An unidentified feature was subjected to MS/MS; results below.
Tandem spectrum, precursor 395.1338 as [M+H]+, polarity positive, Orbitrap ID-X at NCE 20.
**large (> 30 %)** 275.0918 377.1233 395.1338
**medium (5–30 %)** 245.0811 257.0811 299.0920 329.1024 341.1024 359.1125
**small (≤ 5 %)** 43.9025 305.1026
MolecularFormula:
C19H22O9
Structure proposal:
CC(=O)Cc1cc(=O)c2c(C)cc(O)c(C3OC(CO)C(O)C(O)C3O)c2o1
Compound:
Aloeresin B
The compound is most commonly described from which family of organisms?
Asphodelaceae
